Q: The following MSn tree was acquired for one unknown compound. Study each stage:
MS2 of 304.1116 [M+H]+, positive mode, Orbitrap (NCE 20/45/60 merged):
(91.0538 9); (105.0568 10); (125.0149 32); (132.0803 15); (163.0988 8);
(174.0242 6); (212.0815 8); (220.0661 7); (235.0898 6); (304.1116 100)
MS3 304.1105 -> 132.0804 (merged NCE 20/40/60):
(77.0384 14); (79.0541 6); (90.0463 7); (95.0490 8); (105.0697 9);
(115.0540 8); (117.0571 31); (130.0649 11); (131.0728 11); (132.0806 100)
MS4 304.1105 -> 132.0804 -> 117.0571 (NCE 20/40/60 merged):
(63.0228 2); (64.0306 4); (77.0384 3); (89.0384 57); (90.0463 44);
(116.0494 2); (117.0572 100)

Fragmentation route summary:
C15H18N3O2S+ -(C6H8N2O2S)-> C9H10N+ -(CH3)-> C8H7N+
Q: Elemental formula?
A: C15H17N3O2S
Q: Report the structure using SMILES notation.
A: CSc1nccc(Oc2ccc(N3CCOCC3)cc2)n1
